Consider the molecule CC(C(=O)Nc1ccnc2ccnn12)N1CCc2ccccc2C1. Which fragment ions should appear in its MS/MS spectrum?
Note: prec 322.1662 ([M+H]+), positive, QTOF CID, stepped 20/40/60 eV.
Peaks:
```text
160.113:100.0 C11H14N+
322.167:13.3 C18H20N5O+
117.070:10.3 C9H9+
188.108:5.7 C12H14NO+
115.055:4.5 C9H7+
105.070:3.9 C8H9+
189.078:3.7 C9H9N4O+
91.055:3.1 C7H7+
130.066:2.8 C9H8N+
119.086:2.6 C9H11+
128.063:2.6 C10H8+
158.097:2.2 C11H12N+
```
CCS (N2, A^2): 179.9
